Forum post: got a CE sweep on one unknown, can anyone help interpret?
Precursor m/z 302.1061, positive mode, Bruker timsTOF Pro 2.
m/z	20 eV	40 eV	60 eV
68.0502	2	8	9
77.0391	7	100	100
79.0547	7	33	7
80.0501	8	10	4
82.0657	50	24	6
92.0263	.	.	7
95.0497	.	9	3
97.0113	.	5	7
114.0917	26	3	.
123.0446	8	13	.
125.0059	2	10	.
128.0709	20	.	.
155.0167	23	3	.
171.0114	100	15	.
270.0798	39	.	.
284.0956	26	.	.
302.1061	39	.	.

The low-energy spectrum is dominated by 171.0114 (C7H7O3S+), the high-energy spectrum by 77.0391 (C6H5+).
1. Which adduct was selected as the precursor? [M+H]+
2. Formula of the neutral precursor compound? C13H19NO5S
3. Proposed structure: COc1ccccc1S(=O)(=O)N1CC(OC)CC1CO
